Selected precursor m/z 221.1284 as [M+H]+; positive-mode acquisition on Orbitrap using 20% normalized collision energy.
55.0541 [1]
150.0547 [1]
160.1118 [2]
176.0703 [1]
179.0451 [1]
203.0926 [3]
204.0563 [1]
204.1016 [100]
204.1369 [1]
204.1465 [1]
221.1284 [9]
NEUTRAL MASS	220.1212
CANDIDATE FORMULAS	C12H16N2O2 (-0.2 ppm), C7H17ClN6 (+3.6 ppm)
FORMULA	C12H16N2O2
RDBE	6
NAME	4-(4-aminopiperidin-1-yl)benzoic acid
SMILES	NC1CCN(c2ccc(C(=O)O)cc2)CC1
